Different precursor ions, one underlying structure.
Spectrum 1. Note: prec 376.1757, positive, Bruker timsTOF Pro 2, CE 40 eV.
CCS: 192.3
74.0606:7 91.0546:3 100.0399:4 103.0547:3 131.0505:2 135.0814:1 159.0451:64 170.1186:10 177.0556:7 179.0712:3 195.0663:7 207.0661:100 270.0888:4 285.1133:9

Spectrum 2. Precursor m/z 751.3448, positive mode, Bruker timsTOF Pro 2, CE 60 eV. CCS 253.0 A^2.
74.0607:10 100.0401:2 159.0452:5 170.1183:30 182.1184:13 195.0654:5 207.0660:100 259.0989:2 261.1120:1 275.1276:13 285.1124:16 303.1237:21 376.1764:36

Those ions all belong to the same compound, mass 375.1684 from 376.1757 as [M+H]+; 375.1688 from 751.3448 as [2M+H]+.
Question: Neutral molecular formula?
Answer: C20H25NO6
Question: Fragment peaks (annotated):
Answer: from the [M+H]+ precursor, 285.1133 C17H17O4+, 207.0661 C11H11O4+, 177.0556 C10H9O3+, 170.1186 C9H16NO2+, 159.0451 C10H7O2+
Question: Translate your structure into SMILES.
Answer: COc1c(C)c2c(c(O)c1CC=C(C)CCC(=O)N1CC(O)C1)C(=O)OC2
